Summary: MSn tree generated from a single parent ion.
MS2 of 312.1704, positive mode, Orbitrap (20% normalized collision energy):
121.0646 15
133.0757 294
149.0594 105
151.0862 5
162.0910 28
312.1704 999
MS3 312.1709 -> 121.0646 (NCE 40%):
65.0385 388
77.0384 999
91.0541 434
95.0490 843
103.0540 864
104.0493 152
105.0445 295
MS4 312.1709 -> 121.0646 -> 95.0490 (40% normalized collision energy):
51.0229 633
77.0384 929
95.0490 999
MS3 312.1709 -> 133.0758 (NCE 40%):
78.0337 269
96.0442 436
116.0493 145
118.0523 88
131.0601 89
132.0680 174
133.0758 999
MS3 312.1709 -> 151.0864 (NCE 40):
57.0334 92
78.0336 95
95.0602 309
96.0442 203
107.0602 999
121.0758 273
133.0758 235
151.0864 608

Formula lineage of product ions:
C18H22N3O2+ -(C10H13N3O)-> C8H9O+ -(C2H2)-> C6H7O+
C18H22N3O2+ -(C10H13NO2)-> C8H9N2+
ADDUCT: [M+H]+
FORMULA: C18H21N3O2
SMILES: c1cccc(OCC)c1C(=O)N(C)C1CN(c2ccccn2)C1
